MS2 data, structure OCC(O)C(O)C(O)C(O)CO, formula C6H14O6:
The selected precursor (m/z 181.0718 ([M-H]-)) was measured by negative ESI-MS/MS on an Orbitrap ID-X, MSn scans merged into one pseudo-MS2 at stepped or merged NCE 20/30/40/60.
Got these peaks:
55.019	88
59.013	52
71.013	50
89.024	37
101.024	74
119.034	11
163.061	20
181.071	100
